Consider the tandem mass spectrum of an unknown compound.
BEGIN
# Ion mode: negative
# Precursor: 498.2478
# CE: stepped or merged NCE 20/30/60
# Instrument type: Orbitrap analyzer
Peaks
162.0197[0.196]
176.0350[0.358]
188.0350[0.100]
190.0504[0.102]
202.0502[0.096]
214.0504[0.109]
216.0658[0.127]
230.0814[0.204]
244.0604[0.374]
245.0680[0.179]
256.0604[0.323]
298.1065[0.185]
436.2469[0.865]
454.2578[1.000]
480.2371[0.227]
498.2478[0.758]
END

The [M-H]- assignment implies a neutral mass of 498.2478 + 1.0073 = 499.2551 Da.
Within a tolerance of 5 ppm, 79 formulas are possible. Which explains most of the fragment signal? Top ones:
C24H33N7O5 +1.5 ppm, 100%
C22H38N5O6P -1.8 ppm, 100%
C28H37NO7 -3.9 ppm, 100%
Both C28H37NO7 and C24H33N7O5 account for the product ions equally. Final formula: C28H37NO7 (-3.9 ppm, RDBE 11).
Reading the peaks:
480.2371 C28H34NO6-, loss of water (H2O)
454.2578 C27H36NO5-, loss of carbon dioxide (CO2)
436.2469 C27H34NO4-, loss of CH2O3
298.1065 C17H16NO4-, loss of C11H20O3
256.0604 C14H10NO4-, loss of C14H26O3
244.0604 C13H10NO4-, loss of C15H26O3
230.0814 C13H12NO3-, loss of C15H24O4
176.0350 C9H6NO3-, loss of C19H30O4
162.0197 C8H4NO3-, loss of C20H32O4
Class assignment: Amino acids, peptides, and analogues
ID: CC(C)=CCCC(C)=CCCC(C)=CCc1c(O)cc2c(c1O)CN(C(CCC(=O)O)C(=O)O)C2=O  FORMULA: C28H37NO7
